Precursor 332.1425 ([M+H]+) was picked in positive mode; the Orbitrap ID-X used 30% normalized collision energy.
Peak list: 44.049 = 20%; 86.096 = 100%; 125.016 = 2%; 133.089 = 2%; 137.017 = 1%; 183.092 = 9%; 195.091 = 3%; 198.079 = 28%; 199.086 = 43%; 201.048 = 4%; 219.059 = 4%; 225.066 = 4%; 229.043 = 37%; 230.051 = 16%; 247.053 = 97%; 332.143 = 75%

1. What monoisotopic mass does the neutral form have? 331.1354
2. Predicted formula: C17H21N3O2S
3. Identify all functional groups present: aniline nitrogen; sulfonamide; benzene ring; pyridine
4. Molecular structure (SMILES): CCCCN1CN(c2ccc(C)cc2)c2ncccc2S1(=O)=O
5. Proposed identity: 2-BUTYL-4-(4-METHYLPHENYL)-3,4-DIHYDRO-2H-PYRIDO[2,3-E][1,2,4]THIADIAZINE 1,1-DIOXIDE
